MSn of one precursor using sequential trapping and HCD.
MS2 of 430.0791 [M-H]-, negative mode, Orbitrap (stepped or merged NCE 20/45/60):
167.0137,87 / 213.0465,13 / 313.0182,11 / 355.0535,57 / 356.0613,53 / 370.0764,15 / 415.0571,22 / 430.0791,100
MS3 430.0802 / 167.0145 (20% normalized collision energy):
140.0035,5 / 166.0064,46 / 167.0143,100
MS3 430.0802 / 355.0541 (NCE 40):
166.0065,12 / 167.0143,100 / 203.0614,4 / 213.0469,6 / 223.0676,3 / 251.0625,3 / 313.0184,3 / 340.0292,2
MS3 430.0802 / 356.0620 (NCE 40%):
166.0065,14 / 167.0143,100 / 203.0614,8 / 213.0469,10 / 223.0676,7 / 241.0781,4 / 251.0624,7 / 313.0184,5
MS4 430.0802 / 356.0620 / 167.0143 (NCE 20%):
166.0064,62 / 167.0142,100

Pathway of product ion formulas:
C21H18ClFN3O2S-, minus C3H3FO gives C18H15ClN3OS-
1. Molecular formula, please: C21H19ClFN3O2S
2. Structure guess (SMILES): COc1ccc(Nc2c(C(=O)N3CCSCC3)cnc3ccc(F)cc23)cc1Cl
